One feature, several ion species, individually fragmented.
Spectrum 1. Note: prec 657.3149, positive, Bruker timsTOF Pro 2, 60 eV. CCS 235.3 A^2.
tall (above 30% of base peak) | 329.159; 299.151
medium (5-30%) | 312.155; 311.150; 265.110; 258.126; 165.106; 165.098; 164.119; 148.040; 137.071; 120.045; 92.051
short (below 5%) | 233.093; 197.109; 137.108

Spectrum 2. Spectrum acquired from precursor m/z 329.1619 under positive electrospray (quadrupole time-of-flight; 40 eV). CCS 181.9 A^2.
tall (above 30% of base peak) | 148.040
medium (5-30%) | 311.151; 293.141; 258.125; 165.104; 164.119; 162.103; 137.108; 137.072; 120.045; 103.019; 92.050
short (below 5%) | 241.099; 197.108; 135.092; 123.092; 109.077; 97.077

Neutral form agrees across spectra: 328.1538 from 657.3149 as [2M+H]+; 328.1546 from 329.1619 as [M+H]+.
{"formula": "C17H20N4O3", "fragments": "from the [2M+H]+ precursor, 329.159 C17H21N4O3+; 311.150 C17H19N4O2+; 299.151 C16H19N4O2+; 164.119 C9H14N3+; 148.040 C8H6NO2+", "smiles": "CCn1ccnc1C1OCCC1NC(=O)c1cccc(C(N)=O)c1"}
